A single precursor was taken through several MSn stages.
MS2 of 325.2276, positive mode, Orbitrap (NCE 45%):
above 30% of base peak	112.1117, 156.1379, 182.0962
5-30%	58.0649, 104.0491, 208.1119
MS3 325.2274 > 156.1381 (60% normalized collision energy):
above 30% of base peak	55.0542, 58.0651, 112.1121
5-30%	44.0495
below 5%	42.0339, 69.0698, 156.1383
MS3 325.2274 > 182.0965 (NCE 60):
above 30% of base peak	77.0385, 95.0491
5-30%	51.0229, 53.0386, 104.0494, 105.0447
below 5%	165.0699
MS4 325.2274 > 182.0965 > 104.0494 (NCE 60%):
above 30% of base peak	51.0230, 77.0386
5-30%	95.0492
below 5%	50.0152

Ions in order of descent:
C21H29N2O+ -(C12H11N)-> C9H18NO+
C21H29N2O+ -(C8H17NO)-> C13H12N+ -(C6H6)-> C7H6N+
{"adduct": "[M+H]+", "formula": "C21H28N2O", "smiles": "OC(CN1CCCCCC1)CN(c1ccccc1)c1ccccc1", "name": "1-(1-azepanyl)-3-(diphenylamino)-2-propanol"}
